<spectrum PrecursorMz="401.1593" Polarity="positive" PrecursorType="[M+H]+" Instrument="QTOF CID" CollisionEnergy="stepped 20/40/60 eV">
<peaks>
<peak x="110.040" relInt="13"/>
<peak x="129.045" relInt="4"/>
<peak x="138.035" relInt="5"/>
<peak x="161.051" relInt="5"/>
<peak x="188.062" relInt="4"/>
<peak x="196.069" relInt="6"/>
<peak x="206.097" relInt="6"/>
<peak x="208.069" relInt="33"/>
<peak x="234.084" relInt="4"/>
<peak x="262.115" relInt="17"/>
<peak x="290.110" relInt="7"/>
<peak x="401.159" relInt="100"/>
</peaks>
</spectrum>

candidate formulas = C9H22F5N8O2P (-0.8 ppm), C10H22ClF5N8O (-1.3 ppm), C21H19F3N4O (+2.3 ppm), C14H25FN2O10 (+6.7 ppm), C20H27Cl2FN2O (+8.9 ppm); 136 CHNOPSFCl formulas within 10 ppm
formula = C21H19F3N4O
groups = amide; benzene ring; piperidine; pyrimidine; aryl fluoride
smiles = O=C(Nc1ccc(F)cc1)C1CCN(c2nc(C(F)F)nc3ccccc23)CC1
name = 1-[2-(difluoromethyl)quinazolin-4-yl]-N-(4-fluorophenyl)piperidine-4-carboxamide
